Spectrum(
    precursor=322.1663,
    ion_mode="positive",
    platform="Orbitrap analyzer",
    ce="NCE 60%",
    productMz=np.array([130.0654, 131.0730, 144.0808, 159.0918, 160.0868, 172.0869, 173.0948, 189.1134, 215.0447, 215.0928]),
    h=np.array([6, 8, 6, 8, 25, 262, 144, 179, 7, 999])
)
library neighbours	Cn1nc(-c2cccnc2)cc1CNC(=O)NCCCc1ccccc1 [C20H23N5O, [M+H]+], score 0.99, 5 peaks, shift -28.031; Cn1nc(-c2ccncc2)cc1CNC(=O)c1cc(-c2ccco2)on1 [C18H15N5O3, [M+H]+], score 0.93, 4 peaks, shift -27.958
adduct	[M+H]+
neutral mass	321.1590
candidate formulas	C18H19N5O (+0.2 ppm), C15H28FNOS2 (-1.9 ppm), C16H24N3O2P (-5.0 ppm); 13 CHNOPSFCl formulas within 5 ppm
formula	C18H19N5O
fragments	215.0928 C11H11N4O+, 189.1134 C10H13N4+, 173.0948 C10H11N3+, 172.0869 C10H10N3+
rdbe	12
smiles	Cc1ccccc1NC(=O)NCc1cc(-c2ccncc2)nn1C
